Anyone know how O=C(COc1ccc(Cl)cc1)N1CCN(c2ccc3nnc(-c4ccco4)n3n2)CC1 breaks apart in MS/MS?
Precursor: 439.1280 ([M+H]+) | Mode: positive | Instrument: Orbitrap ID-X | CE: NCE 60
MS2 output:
intense [above 30% of base peak]: 214.072 [C10H8N5O+] | moderate [5-30%]: 228.088 [C11H10N5O+], 187.061 [C9H7N4O+], 269.115 [C13H13N6O+] | faint [below 5%]: 226.073 [C11H8N5O+], 106.052 [C6H6N2+], 200.069, 84.068 [C4H8N2+], 240.088 [C12H10N5O+], 171.066 [C9H7N4+]
